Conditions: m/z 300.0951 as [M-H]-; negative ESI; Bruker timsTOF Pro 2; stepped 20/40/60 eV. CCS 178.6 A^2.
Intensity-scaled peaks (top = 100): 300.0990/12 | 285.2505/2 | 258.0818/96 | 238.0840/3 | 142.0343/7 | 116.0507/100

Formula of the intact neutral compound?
C16H13F2N3O
Inferred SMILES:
CC(=O)Nc1cc(F)c(F)cc1NCc1ccc(C#N)cc1
